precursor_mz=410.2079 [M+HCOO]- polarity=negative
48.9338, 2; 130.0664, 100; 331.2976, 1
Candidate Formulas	C22H27N3O2 (-1.7 ppm), C16H33Cl2N5 (-4.4 ppm), C10H24F5N9 (+6.1 ppm); 32 CHNOPSFCl formulas within 10 ppm
Formula	C22H27N3O2
Fragments	130.0664 C9H8N-
Smiles	CC(NC(=O)NC1c2ccccc2CC1O)c1cccc(N2CCCC2)c1
Instrument	Bruker timsTOF Pro 2
Collision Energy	60 eV
Ccs	216.5
